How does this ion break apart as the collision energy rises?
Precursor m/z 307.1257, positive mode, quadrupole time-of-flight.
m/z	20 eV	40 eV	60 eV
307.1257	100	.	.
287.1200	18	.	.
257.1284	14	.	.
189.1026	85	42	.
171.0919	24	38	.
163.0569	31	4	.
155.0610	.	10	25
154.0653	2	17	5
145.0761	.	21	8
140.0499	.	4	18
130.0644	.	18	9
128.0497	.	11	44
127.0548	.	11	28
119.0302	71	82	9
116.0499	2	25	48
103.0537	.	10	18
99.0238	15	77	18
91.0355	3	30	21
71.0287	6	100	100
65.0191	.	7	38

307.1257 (C16H17F2N2O2+) dominates at low energy and 71.0287 (C4H4F+) at high energy.
- Ion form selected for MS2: [M+H]+
- Annotate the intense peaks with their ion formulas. 287.1200 C16H16FN2O2+, 257.1284 C15H17N2O2+, 189.1026 C11H13N2O+, 171.0919 C11H11N2+, 163.0569 C7H9F2O2+, 154.0653 C11H8N+, 145.0761 C9H9N2+, 140.0499 C10H6N+
- Empirical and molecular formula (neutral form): C16H16F2N2O2
- SMILES: CC1C(C(=O)N2CCOC(c3cccc(C#N)c3)C2)C1(F)F
